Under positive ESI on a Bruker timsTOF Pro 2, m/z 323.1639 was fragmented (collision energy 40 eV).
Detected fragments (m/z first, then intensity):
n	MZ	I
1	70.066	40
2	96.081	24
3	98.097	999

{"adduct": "[M+H]+", "formula": "C16H23ClN4O", "groups": "amide, tertiary amine, pyridine, piperidine, piperazine, aryl chloride", "smiles": "CN1CCCC(N2CCN(C(=O)c3cc(Cl)ccn3)CC2)C1"}
